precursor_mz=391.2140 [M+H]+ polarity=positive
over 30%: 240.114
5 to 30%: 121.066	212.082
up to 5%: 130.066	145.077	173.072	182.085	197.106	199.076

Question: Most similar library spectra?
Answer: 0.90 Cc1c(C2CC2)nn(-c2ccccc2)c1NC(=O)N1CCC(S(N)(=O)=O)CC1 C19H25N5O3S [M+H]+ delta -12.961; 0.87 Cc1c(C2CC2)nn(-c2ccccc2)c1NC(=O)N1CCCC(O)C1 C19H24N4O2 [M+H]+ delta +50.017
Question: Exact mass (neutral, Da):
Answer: 390.2056
Question: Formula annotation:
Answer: C23H26N4O2
Question: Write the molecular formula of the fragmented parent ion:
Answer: C23H27N4O2+
Question: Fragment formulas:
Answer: 240.114 C14H14N3O+, 212.082 C12H10N3O+, 121.066 C8H9O+
Question: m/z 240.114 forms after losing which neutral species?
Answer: C9H13NO
Question: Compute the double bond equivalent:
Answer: 13
Question: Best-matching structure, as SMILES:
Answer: COc1cccc(CN(C)C(=O)Nc2c(C)c(C3CC3)nn2-c2ccccc2)c1
Question: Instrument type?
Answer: Bruker timsTOF Pro 2
Question: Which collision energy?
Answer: 40 eV
Question: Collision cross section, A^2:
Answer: 195.5
